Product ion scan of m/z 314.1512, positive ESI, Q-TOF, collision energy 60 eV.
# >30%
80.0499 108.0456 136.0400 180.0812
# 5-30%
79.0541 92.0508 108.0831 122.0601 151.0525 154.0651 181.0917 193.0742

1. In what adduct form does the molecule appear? [M+H]+
2. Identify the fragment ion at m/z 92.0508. C6H6N+
3. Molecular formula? C17H19N3O3
4. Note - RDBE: 10
5. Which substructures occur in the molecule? amide; benzene ring; pyridine
6. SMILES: CCOc1nc(C)ccc1C(=O)Nc1cc(C(N)=O)ccc1C
